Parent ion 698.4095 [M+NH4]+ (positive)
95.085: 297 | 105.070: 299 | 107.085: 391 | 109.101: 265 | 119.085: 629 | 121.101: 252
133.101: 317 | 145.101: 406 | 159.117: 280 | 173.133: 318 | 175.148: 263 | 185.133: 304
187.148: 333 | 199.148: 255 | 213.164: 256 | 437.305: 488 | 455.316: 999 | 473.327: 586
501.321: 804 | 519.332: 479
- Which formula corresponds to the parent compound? C36H56O12
- Is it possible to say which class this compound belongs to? Lipids and lipid-like molecules > Prenol lipids > Terpene glycosides
- Which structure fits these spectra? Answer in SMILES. CC1CCC2(C(=O)OC3OC(CO)C(O)C(O)C3O)CCC3(C)C(=CCC4C5(C)CC(O)C(O)C(C)(C(=O)O)C5CCC43C)C2C1(C)O
- Which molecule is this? Suavissimoside R1
- Best-documented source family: Rosaceae
- Instrument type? Orbitrap ID-X
- Which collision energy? merged NCE 15/20/60
